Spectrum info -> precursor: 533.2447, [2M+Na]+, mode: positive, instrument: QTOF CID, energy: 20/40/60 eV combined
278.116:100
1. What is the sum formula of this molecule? C13H18FNO3
